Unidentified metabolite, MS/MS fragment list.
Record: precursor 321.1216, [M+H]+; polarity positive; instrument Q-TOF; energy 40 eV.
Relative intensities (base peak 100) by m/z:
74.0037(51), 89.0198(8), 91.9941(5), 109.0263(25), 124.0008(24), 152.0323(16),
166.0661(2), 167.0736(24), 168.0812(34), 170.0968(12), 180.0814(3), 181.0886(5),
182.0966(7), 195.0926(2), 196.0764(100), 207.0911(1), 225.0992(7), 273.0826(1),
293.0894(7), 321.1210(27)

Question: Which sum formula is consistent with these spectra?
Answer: C17H15F3N2O
Question: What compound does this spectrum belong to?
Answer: 2-{2-methyl-3-[2-(trifluoromethyl)azetidine-1-carbonyl]phenyl}pyridine
Question: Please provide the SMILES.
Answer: Cc1c(C(=O)N2CCC2C(F)(F)F)cccc1-c1ccccn1
